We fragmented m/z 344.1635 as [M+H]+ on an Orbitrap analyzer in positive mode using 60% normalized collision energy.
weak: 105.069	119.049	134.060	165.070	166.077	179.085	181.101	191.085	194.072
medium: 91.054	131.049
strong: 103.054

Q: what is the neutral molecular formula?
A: C23H21NO2
Q: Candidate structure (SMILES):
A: c1cccc(C(=O)Nc2cccc(C(C)=O)c2)c1CCc1ccccc1
